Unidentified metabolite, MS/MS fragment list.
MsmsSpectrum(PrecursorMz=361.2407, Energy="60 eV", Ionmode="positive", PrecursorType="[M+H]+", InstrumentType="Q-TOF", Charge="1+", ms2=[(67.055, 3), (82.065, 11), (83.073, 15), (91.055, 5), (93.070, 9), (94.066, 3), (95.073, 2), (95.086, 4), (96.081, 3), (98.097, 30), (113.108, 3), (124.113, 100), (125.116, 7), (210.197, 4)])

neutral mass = 360.2325
precursor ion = C20H30FN4O+
fragments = 124.113 C8H14N+; 98.097 C6H12N+; 83.073 C5H9N+
formula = C20H29FN4O
rdbe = 8
smiles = CN1C2CCC1CC(N1CCN(C(=O)NCc3cccc(F)c3)CC1)C2
